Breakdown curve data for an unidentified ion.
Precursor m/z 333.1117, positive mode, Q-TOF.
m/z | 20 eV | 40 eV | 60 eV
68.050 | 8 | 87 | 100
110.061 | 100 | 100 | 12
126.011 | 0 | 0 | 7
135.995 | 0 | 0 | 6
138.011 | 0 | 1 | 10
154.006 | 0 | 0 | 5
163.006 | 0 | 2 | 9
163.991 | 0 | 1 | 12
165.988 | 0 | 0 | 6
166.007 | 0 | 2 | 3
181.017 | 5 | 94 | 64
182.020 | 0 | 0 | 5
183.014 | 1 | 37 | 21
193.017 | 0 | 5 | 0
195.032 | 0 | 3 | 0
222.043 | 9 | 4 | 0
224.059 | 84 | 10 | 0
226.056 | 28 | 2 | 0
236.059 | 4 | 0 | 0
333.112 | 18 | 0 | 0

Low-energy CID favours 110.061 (C6H8NO+), whereas high-energy CID favours 68.050 (C4H6N+).
Give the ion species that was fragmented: [M+H]+
From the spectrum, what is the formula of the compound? C16H17ClN4O2
Resolved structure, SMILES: Cc1noc(C)c1CN(C)Cc1nc2ccc(Cl)cc2c(=O)[nH]1
Which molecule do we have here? 6-chloro-2-({[(3,5-dimethyl-1,2-oxazol-4-yl)methyl](methyl)amino}methyl)-3,4-dihydroquinazolin-4-one
